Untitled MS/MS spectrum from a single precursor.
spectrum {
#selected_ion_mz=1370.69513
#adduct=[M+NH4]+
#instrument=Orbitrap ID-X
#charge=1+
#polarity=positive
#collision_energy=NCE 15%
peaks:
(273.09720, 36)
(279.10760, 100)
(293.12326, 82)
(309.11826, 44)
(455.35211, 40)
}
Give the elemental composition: C64H104O30. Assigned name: Helianthoside 2. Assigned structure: CC1OC(OC2C(OC3CCC4(C)C(CCC5(C)C4CC=C4C6CC(C)(C)CCC6(C(=O)OC6OCC(O)C(O)C6OC6OC(C)C(OC7OC(CO)C(O)C(O)C7O)C(O)C6O)C(O)CC45C)C3(C)C)OC(CO)C(OC3OCC(O)C(O)C3O)C2O)C(O)C(O)C1O.
